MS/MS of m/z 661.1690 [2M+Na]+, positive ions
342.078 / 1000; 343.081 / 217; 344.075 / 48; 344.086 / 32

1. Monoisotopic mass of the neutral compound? 319.0890
2. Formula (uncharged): C13H18FNO5S
3. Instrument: Bruker timsTOF Pro 2
4. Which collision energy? 20/40/60 eV combined
5. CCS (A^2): 250.1
